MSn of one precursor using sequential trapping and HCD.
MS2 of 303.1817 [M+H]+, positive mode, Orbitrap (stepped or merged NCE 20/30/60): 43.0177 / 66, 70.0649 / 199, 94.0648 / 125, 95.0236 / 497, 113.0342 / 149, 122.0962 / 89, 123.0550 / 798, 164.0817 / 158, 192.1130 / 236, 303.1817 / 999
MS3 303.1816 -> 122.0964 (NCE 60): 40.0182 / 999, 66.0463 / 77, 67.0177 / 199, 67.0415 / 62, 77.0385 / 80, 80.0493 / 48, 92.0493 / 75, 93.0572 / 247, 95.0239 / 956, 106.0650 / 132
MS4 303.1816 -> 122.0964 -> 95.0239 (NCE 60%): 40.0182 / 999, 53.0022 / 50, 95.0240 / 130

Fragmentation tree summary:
C16H23N4O2+ -(C8H11N3O2)-> C8H12N+
Q: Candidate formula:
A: C16H22N4O2
Q: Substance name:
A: 5-ETHYL-4-[1-(1-ETHYL-1H-PYRAZOLE-5-CARBONYL)PYRROLIDIN-2-YL]-3-METHYL-1,2-OXAZOLE
Q: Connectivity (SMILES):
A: CCc1onc(C)c1C1CCCN1C(=O)c1ccnn1CC
